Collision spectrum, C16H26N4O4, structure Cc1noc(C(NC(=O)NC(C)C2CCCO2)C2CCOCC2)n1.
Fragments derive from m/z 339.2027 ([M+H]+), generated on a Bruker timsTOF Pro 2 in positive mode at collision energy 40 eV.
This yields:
79.0553/5
85.0408/2
96.0813/3
97.0658/88
99.0817/19
114.0920/100
116.1079/8
151.0863/3
CCS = 180.7
